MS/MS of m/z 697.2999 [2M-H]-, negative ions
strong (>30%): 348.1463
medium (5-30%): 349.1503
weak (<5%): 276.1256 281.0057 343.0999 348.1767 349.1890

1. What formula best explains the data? C19H19N5O2
2. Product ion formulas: 348.1463 C19H18N5O2-
3. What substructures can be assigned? amide; lactam; nitrile; benzene ring; pyrazole
4. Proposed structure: N#CCC1(CN2C(=O)CCc3cc(NC(=O)c4cn[nH]c4)ccc32)CC1
5. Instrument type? Bruker timsTOF Pro 2
6. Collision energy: 20 eV
7. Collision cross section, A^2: 267.1
